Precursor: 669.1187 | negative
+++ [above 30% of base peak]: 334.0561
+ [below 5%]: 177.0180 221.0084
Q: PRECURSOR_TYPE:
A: [2M-H]-
Q: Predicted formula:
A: C16H14FNO4S
Q: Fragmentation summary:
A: 177.0180 C10H6FS-
Q: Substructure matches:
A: carboxylic acid; amide; benzene ring; morpholine; thiophene; aryl fluoride
Q: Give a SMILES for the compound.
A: O=C(O)C1COCCN1C(=O)c1ccc(-c2ccc(F)cc2)s1
Q: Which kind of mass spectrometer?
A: Bruker timsTOF Pro 2
Q: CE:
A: 20 eV
Q: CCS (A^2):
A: 239.8
